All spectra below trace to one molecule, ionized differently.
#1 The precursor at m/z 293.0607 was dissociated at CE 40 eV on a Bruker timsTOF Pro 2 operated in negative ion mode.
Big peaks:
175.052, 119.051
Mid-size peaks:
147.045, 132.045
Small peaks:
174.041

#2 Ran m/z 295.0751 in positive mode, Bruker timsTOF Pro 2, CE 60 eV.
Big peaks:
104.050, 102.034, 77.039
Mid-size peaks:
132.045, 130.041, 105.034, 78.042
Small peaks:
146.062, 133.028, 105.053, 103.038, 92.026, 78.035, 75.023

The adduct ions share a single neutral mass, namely 294.0680 from 293.0607 as [M-H]-, 294.0678 from 295.0751 as [M+H]+.
Formula	C13H14N2O4S
Fragments	from the [M-H]- precursor, 175.052 C9H7N2O2-; 132.045 C8H6NO-
Smiles	O=C(Cc1noc2ccccc12)NC1CCS(=O)(=O)C1
